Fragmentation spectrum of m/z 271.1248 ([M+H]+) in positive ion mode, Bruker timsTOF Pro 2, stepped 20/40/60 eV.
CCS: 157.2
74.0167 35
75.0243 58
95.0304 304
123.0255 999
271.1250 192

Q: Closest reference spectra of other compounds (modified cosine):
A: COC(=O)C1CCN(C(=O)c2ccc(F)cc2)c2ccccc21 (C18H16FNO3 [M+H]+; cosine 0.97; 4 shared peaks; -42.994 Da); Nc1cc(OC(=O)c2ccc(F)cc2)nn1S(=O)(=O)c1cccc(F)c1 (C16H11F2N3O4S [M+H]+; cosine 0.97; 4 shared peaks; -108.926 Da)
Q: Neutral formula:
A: C16H15FN2O
Q: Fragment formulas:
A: 123.0255 C7H4FO+, 95.0304 C6H4F+
Q: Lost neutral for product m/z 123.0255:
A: C9H12N2
Q: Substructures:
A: amide; benzene ring; pyridine; aryl fluoride
Q: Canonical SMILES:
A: O=C(c1ccccc1F)N(Cc1ccccn1)C1CC1
